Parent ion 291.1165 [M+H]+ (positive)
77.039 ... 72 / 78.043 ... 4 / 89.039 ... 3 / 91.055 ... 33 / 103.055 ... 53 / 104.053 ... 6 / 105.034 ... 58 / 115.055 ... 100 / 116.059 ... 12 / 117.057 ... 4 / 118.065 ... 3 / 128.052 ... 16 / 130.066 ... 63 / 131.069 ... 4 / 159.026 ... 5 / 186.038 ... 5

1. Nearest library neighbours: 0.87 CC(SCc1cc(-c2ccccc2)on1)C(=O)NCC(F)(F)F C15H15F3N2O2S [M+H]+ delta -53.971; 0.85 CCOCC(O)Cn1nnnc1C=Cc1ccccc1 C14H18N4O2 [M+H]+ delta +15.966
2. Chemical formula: C15H18N2O2S
3. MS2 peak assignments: 186.038 C11H8NS+; 130.066 C9H8N+; 128.052 C6H10NS+; 118.065 C8H8N+; 117.057 C8H7N+; 104.053 C4H10NS+; 77.039 C6H5+
4. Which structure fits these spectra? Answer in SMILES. CCCNC(=O)CSCc1cc(-c2ccccc2)on1
5. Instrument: Bruker timsTOF Pro 2
6. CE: 60 eV
7. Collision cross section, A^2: 171.0
